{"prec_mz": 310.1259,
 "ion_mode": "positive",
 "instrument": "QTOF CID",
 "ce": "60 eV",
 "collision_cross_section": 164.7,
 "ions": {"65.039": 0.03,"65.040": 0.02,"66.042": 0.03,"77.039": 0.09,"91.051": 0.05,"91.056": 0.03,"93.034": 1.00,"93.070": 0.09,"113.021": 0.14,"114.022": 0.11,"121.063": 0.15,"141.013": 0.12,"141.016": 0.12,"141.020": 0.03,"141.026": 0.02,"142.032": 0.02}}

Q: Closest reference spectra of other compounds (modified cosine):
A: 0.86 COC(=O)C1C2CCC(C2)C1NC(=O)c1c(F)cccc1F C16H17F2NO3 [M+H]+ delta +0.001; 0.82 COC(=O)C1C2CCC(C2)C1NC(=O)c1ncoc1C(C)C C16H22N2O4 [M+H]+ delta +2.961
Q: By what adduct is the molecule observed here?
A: [M+H]+
Q: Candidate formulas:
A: C8H19ClF3N5O2 (+2.2 ppm), C16H17F2NO3 (+3.1 ppm), C13H22Cl2FN3 (+3.7 ppm); 32 CHNOPSFCl formulas within 10 ppm
Q: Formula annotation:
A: C16H17F2NO3
Q: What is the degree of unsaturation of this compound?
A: 8
Q: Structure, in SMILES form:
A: C1CC2CC1C(NC(=O)c1cccc(F)c1F)C2C(=O)OC
